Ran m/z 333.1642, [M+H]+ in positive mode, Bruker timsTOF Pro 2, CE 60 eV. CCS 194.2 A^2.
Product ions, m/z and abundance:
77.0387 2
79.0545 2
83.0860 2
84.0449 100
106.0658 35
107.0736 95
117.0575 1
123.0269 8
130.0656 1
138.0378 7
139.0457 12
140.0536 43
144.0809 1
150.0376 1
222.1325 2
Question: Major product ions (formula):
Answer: 140.0536 C7H10NS+, 139.0457 C7H9NS+, 107.0736 C7H9N+, 106.0658 C7H8N+, 84.0449 C4H6NO+
Question: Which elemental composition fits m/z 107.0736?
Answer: C7H9N+
Question: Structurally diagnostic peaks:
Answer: 77.0387 = phenyl
Question: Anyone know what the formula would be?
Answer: C18H24N2O2S
Question: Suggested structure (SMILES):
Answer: Cc1cc(SC2CCCCC2)ccc1NC(=O)C1CCC(=O)N1
